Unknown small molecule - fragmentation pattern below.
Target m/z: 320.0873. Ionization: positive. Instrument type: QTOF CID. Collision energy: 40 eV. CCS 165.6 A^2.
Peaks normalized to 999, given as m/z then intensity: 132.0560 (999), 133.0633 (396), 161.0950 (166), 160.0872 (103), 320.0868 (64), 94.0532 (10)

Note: [M+H]+ assumed; M = 320.0873 - 1.0073 = 319.0800 Da.
Accurate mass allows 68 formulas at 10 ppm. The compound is C15H14FN3O2S (+3.0 ppm, 10 rings plus double bonds).
My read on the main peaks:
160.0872 C9H10N3+, loss of C6H5FO2S
132.0560 C7H6N3+, loss of C8H9FO2S
For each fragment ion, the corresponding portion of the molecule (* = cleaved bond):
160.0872 *N1c2ccncc2N2CCC1C2
The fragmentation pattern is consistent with O=S(=O)(c1ccccc1F)N1c2ccncc2N2CCC1C2, formula C15H14FN3O2S.
